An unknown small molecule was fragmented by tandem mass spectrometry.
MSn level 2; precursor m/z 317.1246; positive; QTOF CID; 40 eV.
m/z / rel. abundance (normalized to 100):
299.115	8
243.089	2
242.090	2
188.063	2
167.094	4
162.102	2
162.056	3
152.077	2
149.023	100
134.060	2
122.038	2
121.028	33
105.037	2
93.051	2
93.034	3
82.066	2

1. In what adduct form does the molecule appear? [M+H]+
2. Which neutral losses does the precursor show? H2O (water) to 299.115
3. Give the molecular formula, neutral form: C15H16N4O4
4. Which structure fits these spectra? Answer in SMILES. C1CCC(c2nc(=O)[nH][nH]2)N(C(=O)c2ccc(C(=O)O)cc2)C1
